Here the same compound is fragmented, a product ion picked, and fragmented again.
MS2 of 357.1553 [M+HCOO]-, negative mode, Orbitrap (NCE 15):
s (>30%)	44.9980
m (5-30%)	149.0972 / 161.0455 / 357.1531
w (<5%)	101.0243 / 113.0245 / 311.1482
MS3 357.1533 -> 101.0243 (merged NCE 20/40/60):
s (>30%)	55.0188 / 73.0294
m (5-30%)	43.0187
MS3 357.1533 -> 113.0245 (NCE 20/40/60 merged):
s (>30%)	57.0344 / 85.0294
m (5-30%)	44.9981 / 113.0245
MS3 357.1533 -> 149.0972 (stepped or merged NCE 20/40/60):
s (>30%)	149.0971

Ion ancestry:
C17H25O8- -(C13H20O5)-> C4H5O3-
C17H25O8- -(C12H20O5)-> C5H5O3-
C17H25O8- -(C7H12O7)-> C10H13O-
formula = C16H24O6
np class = Terpenoids; Monoterpenoids
smiles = Cc1ccc(C(C)C)c(OC2OC(CO)C(O)C(O)C2O)c1
name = Thymol beta-D-glucopyranoside
main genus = Chiliadenus
